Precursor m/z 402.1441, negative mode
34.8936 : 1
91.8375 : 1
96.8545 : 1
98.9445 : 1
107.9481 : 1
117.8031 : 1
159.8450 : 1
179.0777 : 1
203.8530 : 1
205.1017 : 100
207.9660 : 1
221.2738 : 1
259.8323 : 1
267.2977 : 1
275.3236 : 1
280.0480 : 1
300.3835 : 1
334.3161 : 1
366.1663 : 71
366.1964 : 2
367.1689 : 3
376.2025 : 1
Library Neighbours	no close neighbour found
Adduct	[M+Cl]-
Formula	C15H27F2N3O3S
Precursor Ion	C15H27ClF2N3O3S-
Smiles	CS(=O)(=O)NCCC1CCCCN1C(=O)NC1CCC(F)(F)CC1
Instrument	Bruker timsTOF Pro 2
Collision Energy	20/40/60 eV combined
Ccs	189.7
